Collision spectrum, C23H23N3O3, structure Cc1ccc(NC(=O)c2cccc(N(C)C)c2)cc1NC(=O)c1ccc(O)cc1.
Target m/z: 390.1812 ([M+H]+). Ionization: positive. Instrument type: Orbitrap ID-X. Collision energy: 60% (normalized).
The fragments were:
```
[42.034, 10] C2H4N+
[79.054, 11] C6H7+
[91.054, 4] C7H7+
[93.070, 4] C7H9+
[95.049, 4] C6H7O+
[105.057, 6] C7H7N+
[106.065, 5] C7H8N+
[107.073, 18] C7H9N+
[111.044, 5]
[120.081, 100] C8H10N+
[121.028, 93] C7H5O2+
[122.096, 39] C8H12N+
[124.076, 5]
[134.060, 8] C8H8NO+
[138.091, 16]
[148.076, 79] C9H10NO+
```
